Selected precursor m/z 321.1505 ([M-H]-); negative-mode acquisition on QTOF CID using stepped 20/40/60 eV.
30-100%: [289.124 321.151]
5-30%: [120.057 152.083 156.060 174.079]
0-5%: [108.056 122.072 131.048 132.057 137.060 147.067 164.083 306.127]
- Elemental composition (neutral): C14H22N6OS
- Proposed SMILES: COC1CC(c2nc(C)n[nH]2)N(c2nc(C(C)(C)C)ns2)C1
